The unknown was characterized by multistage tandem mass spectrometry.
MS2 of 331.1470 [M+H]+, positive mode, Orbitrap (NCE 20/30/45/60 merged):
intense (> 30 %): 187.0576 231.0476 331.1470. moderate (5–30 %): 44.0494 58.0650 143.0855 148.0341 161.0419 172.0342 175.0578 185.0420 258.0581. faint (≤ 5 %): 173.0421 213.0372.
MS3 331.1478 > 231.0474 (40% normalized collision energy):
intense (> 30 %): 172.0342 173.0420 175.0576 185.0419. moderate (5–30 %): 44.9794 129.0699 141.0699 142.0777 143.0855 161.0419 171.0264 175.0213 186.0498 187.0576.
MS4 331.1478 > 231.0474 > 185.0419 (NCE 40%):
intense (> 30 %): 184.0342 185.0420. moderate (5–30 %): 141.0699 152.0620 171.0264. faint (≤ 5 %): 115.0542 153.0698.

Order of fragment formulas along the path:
C18H23N2O2S+ -(C5H12N2)-> C13H11O2S+ -(CH2O2)-> C12H9S+
Q: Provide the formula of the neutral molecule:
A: C18H22N2O2S
Q: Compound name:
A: ethyl 2-cyano-4-(dimethylamino)-2-(5-methyl-1-benzothien-3-yl)butanoate
Q: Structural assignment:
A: CCOC(=O)C(C#N)(CCN(C)C)c1csc2ccc(C)cc12
